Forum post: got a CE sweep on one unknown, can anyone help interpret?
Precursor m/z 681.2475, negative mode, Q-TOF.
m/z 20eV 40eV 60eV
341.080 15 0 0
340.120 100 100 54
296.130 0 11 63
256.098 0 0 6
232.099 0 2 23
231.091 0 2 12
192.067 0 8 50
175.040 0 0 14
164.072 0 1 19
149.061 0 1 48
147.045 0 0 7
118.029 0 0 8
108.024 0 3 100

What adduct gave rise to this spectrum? [2M-H]-
From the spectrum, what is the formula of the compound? C19H19NO5
Enter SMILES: CC1Oc2ccccc2OC1C(=O)NCCc1cccc(C(=O)O)c1
Compound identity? 3-{2-[(3-methyl-2,3-dihydro-1,4-benzodioxin-2-yl)formamido]ethyl}benzoic acid
